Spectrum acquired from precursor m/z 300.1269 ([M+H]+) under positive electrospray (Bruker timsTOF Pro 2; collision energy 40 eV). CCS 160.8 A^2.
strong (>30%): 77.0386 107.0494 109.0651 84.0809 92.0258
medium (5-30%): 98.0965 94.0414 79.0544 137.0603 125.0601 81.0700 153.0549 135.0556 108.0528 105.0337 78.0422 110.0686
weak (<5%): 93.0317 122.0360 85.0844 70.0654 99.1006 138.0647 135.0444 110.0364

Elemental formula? C14H21NO4S
Formula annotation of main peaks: 109.0651 C7H9O+, 107.0494 C7H7O+, 92.0258 C6H4O+, 84.0809 C5H10N+, 77.0386 C6H5+
Equivalents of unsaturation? 5
Candidate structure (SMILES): COc1ccc(OC)c(S(=O)(=O)N2CCCCC2C)c1
